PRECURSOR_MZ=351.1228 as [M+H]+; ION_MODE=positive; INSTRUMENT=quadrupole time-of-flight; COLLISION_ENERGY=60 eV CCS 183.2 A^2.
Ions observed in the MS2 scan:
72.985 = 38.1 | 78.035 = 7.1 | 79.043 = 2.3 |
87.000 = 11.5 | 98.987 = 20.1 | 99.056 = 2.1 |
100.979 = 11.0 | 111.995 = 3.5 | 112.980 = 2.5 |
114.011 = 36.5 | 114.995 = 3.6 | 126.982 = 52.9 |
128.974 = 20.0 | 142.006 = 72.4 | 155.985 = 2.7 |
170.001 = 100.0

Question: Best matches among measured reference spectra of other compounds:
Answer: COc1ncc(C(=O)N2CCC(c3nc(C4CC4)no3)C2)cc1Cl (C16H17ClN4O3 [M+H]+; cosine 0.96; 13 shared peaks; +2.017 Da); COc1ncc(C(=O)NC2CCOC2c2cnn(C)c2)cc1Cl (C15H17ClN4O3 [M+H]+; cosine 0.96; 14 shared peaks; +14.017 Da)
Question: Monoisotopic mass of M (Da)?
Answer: 350.1146
Question: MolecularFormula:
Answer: C16H19ClN4O3
Question: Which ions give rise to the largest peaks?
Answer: 170.001 C7H5ClNO2+; 142.006 C6H5ClNO+; 114.011 C5H5ClN+; 111.995 C5H3ClN+; 98.987 C4H2ClN+; 78.035 C5H4N+
Question: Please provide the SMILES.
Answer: COc1ncc(C(=O)NC2CCC(Cc3nnc(C)o3)C2)cc1Cl
